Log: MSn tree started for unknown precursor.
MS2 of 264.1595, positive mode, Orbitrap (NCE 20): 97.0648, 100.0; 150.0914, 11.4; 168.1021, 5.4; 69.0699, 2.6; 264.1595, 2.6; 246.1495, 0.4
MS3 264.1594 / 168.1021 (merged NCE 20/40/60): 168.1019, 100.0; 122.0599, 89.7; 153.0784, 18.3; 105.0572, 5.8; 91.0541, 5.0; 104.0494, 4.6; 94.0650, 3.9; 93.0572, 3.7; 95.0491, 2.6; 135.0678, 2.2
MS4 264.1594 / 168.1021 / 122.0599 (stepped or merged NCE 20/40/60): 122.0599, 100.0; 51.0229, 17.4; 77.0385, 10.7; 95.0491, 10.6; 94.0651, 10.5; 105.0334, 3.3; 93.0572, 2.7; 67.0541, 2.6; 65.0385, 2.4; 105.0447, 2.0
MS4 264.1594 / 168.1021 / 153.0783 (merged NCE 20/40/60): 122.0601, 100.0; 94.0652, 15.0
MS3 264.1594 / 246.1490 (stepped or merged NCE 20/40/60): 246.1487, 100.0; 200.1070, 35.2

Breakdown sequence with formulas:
C15H22NO3+, minus C6H8O gives C9H14NO2+, minus C2H6O gives C7H8NO+
C15H22NO3+, minus C6H8O gives C9H14NO2+, minus CH3 gives C8H11NO2+
C15H22NO3+, minus H2O gives C15H20NO2+
What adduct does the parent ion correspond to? [M+H]+
Provide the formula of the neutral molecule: C15H21NO3
Structure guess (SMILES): COc1cc(CCO)ccc1NC(=O)C1CC1(C)C
